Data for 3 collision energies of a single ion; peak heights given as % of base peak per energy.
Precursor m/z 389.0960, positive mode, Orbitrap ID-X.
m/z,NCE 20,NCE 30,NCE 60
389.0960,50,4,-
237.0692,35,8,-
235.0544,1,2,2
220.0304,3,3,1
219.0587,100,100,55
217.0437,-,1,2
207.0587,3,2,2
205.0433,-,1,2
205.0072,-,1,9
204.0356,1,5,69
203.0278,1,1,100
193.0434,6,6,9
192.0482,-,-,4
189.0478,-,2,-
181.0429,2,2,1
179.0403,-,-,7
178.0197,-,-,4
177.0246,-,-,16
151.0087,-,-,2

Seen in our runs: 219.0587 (C11H11N2OS+) tops the low-energy scan, 203.0278 (C10H7N2OS+) tops the high-energy scan.
What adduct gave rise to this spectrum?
[M+H]+
Molecular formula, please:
C19H17FN2O4S
Which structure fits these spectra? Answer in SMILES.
COc1cccc2sc(N3CC(OC(=O)COc4ccc(F)cc4)C3)nc12
